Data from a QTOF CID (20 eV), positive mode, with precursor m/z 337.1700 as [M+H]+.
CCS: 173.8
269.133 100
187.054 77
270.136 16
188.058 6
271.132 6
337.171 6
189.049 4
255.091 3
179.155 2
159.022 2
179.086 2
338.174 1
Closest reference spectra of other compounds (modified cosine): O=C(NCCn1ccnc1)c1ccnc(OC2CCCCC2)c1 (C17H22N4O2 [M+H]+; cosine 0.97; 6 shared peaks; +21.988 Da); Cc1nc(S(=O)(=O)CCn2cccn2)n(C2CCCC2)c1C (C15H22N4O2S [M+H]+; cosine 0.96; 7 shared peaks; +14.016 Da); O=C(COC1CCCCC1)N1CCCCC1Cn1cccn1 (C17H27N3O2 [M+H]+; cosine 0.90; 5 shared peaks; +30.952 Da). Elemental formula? C16H24N4O2S. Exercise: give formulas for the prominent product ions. 269.133 C13H21N2O2S+. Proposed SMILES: Cc1nc(S(=O)(=O)CCn2cccn2)n(C2CCCCC2)c1C. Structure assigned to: 1-cyclohexyl-4,5-dimethyl-2-[2-(1H-pyrazol-1-yl)ethanesulfonyl]-1H-imidazole.
